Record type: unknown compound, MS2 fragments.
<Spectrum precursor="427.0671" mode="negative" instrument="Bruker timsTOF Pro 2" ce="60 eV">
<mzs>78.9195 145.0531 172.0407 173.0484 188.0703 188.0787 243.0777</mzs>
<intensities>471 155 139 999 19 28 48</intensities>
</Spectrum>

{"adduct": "[M-H]-", "neutral_mass": "428.0736", "precursor_ion": "C21H20BrN2O3-", "fragments": "243.0777 C13H11N2O3-, 173.0484 C10H7NO2-, 172.0407 C10H6NO2-, 145.0531 C9H7NO-, 78.9195 Br-", "diagnostic_ions": "78.9195 = bromide", "formula": "C21H21BrN2O3", "rdbe": "12", "groups": "amide; methoxy; benzene ring; pyridine; aryl bromide", "name": "N-[1-(2-bromophenyl)propan-2-yl]-8-methoxy-3-methyl-4-oxo-1,4-dihydroquinoline-2-carboxamide", "smiles": "C(C)(Cc1ccccc1Br)NC(=O)c1[nH]c2c(OC)cccc2c(=O)c1C"}
